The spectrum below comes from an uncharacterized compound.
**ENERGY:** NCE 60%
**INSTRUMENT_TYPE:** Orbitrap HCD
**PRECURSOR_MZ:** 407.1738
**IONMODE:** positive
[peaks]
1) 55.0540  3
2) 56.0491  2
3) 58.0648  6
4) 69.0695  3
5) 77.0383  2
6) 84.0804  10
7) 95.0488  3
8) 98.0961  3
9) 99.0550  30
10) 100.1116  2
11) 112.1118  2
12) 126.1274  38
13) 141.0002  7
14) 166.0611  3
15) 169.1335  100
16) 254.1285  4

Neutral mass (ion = [M+H]+): 407.1738 - 1.0073 = 406.1665 Da.
70 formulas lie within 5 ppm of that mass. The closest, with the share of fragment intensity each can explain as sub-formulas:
C13H27N8O3PS +0.2 ppm, 100%
C14H27ClN8O2S -0.2 ppm, 100%
C19H26N4O4S -2.3 ppm, 100%
Rather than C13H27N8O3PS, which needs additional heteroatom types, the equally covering C19H26N4O4S is selected (-2.3 ppm, RDBE 9).
Annotated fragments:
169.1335 C9H17N2O+, loss of C10H10N2O3S
141.0002 C6H5O2S+, loss of C13H22N4O2
126.1274 C8H16N+, loss of C11H11N3O4S
99.0550 C4H7N2O+, loss of C15H20N2O3S
84.0804 C5H10N+, loss of C14H17N3O4S; tetrahydropyridinium (piperidine type)
Bond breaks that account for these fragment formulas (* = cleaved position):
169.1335 *C(=O)NCCN1CCC(C)CC1
141.0002 *S(=O)(=O)c1ccccc1
126.1274 *CCN1CCC(C)CC1
84.0804 *C1CCN(*)CC1
The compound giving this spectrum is 3-[2-(BENZENESULFONYL)ETHYL]-N-[2-(4-METHYLPIPERIDIN-1-YL)ETHYL]-1,2,4-OXADIAZOLE-5-CARBOXAMIDE, C19H26N4O4S, SMILES C(CNC(=O)c1nc(CCS(=O)(=O)c2ccccc2)no1)N1CCC(C)CC1.
